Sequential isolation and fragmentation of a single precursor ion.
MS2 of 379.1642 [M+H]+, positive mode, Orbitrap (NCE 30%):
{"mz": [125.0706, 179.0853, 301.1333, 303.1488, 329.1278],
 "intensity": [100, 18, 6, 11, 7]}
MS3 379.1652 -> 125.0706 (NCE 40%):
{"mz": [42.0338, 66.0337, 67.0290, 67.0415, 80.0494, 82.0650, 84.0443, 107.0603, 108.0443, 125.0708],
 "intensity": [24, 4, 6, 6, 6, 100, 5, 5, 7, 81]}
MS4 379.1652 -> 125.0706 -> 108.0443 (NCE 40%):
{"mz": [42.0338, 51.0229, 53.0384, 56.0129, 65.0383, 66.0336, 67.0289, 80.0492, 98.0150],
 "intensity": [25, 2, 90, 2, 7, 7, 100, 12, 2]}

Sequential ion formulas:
C22H23N2O4+ -(C16H14O3)-> C6H9N2O+ -(H3N)-> C6H6NO+
Formula	C22H22N2O4
Class	Diphenylmethanes
Name	Ambrisentan
Smiles	c1(C(OC)(c2ccccc2)C(Oc2nc(C)cc(C)n2)C(=O)O)ccccc1
